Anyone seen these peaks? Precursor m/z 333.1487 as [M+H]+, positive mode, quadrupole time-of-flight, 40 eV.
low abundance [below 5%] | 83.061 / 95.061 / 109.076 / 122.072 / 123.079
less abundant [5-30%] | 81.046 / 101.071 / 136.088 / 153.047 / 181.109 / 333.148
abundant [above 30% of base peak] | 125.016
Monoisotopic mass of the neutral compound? 332.1404. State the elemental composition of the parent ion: C17H22ClN4O+. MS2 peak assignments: 153.047 C9H10Cl+; 125.016 C7H6Cl+; 81.046 C4H5N2+. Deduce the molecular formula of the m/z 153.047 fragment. C9H10Cl+. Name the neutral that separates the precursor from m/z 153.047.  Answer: C8H12N4O. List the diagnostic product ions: 125.016 = chlorobenzyl. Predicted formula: C17H21ClN4O. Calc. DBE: 9. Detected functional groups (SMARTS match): amide, tertiary amine, benzene ring, imidazole, aryl chloride. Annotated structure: CCC(NC(=O)CN1CCn2cncc2C1)c1ccc(Cl)cc1.
